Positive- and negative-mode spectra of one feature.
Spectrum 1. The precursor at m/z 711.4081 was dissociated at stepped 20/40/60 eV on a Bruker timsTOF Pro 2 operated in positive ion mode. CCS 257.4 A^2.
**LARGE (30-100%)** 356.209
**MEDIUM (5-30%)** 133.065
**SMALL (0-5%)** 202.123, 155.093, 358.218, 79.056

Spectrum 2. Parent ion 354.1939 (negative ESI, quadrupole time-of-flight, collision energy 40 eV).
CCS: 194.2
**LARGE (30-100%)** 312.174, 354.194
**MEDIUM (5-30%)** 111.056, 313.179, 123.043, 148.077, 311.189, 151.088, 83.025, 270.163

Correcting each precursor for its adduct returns 355.2004 from 711.4081 as [2M+H]+; 355.2012 from 354.1939 as [M-H]-.
{"formula": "C19H25N5O2", "fragments": "from the [M-H]- precursor, 311.189 C18H23N4O-; 148.077 C9H10NO-; 111.056 C5H7N2O-", "name": "2-amino-6-({[1-(2-ethylbenzoyl)pyrrolidin-3-yl](methyl)amino}methyl)-3,4-dihydropyrimidin-4-one", "smiles": "O=C(c1ccccc1CC)N1CCC(N(C)Cc2cc(=O)[nH]c(N)n2)C1"}
